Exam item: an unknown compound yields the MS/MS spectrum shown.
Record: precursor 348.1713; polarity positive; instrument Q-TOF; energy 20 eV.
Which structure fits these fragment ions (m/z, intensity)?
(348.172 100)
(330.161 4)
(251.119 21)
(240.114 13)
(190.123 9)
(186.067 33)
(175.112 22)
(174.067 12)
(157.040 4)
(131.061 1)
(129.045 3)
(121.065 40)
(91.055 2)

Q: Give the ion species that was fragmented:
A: [M+H]+
Q: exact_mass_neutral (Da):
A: 347.1634
Q: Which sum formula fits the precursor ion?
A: C21H22N3O2+
Q: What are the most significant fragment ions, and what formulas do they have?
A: 240.114 C14H14N3O+; 186.067 C10H8N3O+; 175.112 C12H15O+; 174.067 C9H8N3O+; 121.065 C8H9O+
Q: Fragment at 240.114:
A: C14H14N3O+
Q: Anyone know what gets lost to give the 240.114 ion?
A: C7H8O
Q: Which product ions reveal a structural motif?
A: 91.055 = benzyl/tropylium
Q: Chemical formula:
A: C21H21N3O2
Q: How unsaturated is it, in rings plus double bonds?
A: 13
Q: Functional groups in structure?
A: amide, methoxy, benzene ring, pyrrolidine
Q: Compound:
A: 2-{2-[(2-methoxyphenyl)methyl]pyrrolidine-1-carbonyl}quinoxaline
Q: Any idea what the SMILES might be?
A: COc1ccccc1CC1CCCN1C(=O)c1cnc2ccccc2n1
